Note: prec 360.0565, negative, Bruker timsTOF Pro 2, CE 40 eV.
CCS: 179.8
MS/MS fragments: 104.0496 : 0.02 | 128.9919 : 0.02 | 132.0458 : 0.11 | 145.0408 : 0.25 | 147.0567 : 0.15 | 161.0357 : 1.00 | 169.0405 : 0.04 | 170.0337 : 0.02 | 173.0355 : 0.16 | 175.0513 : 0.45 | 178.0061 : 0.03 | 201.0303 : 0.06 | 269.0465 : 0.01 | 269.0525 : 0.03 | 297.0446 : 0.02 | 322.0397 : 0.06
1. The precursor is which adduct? [M-H]-
2. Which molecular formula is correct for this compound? C17H13ClFN3O3
3. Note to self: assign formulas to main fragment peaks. 201.0303 C10H5N2O3-; 175.0513 C9H7N2O2-; 173.0355 C9H5N2O2-; 161.0357 C8H5N2O2-; 147.0567 C8H7N2O-; 145.0408 C8H5N2O-; 132.0458 C8H6NO-
4. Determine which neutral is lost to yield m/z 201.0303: C7H7ClFN
5. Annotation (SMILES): O=C(Cn1c(=O)[nH]c(=O)c2ccccc21)NCc1ccc(Cl)cc1F
